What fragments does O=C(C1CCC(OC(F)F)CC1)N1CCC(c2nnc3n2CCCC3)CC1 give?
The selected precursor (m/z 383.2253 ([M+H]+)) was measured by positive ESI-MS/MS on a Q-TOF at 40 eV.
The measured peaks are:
m/z 81.0706 : 7 C6H9+; 205.1454 : 2; 207.1613 : 100; 233.1402 : 6 C12H17N4O+; 297.2082 : 14; 315.2188 : 15
